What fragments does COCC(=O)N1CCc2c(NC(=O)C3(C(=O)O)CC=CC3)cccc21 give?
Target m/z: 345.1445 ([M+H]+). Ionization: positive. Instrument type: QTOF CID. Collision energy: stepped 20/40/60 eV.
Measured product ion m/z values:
strong (>30%): 147.092 173.071 207.114 301.155 345.145
medium (5-30%): 93.034 117.058 118.065 130.065 132.081 133.077 134.084 145.077 149.108 175.087 239.120 241.134 267.114 285.124 327.134
CCS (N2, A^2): 184.3
